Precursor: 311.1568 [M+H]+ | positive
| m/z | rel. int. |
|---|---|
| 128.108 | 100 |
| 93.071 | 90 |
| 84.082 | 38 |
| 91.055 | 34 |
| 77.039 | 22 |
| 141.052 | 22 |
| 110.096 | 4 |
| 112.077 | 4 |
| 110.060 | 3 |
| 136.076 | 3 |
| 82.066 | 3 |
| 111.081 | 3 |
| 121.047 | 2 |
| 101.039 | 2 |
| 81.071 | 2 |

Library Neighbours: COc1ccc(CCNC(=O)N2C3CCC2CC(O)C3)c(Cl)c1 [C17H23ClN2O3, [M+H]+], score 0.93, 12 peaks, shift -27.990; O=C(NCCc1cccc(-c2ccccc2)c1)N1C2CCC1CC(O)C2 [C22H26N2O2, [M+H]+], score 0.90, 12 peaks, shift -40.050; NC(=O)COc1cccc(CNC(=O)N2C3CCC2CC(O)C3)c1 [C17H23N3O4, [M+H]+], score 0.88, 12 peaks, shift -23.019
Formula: C16H20F2N2O2
Fragments: 141.052 C8H7F2+, 128.108 C7H14NO+, 112.077 C6H10NO+, 110.096 C7H12N+, 110.060 C6H8NO+, 84.082 C5H10N+
Smiles: O=C(NCCc1ccc(F)c(F)c1)N1C2CCC1CC(O)C2
Instrument: Bruker timsTOF Pro 2
Collision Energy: 40 eV
Ccs: 168.1
